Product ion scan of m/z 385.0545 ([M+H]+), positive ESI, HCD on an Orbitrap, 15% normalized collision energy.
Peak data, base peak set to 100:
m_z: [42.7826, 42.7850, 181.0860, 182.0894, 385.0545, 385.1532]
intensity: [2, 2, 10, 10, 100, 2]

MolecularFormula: C19H17BrN2O2
